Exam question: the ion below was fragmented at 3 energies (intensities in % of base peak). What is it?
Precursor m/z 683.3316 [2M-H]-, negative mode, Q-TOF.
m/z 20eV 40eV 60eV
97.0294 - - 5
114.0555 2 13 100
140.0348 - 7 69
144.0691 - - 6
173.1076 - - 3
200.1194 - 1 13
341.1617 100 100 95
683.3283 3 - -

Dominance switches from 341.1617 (C18H21N4O3-) to 114.0555 (C5H8NO2-) across the collision energy range.
Assign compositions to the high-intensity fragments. 341.1617 C18H21N4O3-, 200.1194 C12H14N3-, 140.0348 C6H6NO3-, 114.0555 C5H8NO2-. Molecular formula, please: C18H22N4O3. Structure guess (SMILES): CCc1c(NC(=O)NC2CC(C(=O)O)C2)cnn1-c1ccccc1C.
